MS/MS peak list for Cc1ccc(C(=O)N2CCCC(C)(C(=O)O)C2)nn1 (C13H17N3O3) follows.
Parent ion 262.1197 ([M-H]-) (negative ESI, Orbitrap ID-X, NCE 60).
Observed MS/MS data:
S, 30-100%: m/z 52.0187 [C3H2N-]
M, 5-30%: m/z 40.0188 [C2H2N-] / 41.9981 [CNO-]
